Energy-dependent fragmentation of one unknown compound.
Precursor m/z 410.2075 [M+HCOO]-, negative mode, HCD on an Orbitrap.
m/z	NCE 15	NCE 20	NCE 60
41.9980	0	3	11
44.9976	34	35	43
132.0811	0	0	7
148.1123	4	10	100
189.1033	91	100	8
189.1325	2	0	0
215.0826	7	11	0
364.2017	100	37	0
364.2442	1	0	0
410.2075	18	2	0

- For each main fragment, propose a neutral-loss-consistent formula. 364.2017 C22H26N3O2-, 215.0826 C12H11N2O2-, 189.1033 C11H13N2O-, 41.9980 CNO-
- Determine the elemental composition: C22H27N3O2
- Which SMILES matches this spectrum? C1(CNC(=O)Nc2ccc(C(C)(C)C)cc2)CC(=O)N(c2ccccc2)C1
